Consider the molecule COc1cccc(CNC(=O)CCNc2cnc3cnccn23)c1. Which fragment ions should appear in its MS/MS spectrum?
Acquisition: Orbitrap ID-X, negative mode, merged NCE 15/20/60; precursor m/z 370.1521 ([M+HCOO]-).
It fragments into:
m/z: 324.1463; Int: 100 C17H18N5O2-
m/z: 178.0865; Int: 24 C10H12NO2-
m/z: 302.0700; Int: 22
m/z: 149.0714; Int: 21
m/z: 44.9977; Int: 18
m/z: 120.0447; Int: 13
m/z: 163.0629; Int: 9
m/z: 175.0507; Int: 6
m/z: 41.9980; Int: 4 CNO-
m/z: 91.0546; Int: 3
m/z: 57.0088; Int: 2
